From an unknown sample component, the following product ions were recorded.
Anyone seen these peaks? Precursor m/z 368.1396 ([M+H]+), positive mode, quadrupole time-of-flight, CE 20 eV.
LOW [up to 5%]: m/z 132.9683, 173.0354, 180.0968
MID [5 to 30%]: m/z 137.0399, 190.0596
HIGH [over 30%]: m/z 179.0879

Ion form [M+H]+; neutral M computed as 368.1396 - 1.0073 = 367.1323.
Formula: C20H18FN3O3, -2.4 ppm, RDBE 13 (one of 89 candidates at 10 ppm).
Consistent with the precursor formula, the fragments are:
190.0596 C9H8N3O2+, loss of C11H11FO
179.0879 C11H12FO+, loss of C9H7N3O2
137.0399 C8H6FO+, loss of C12H13N3O2
Possible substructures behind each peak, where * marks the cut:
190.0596 *NC(=O)c1n[nH]c(=O)c2ccccc12
179.0879 *C1CC(C)(C)Oc2ccc(F)cc21
Spectrum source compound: CC1(C)CC(NC(=O)c2n[nH]c(=O)c3ccccc23)c2cc(F)ccc2O1, C20H18FN3O3.
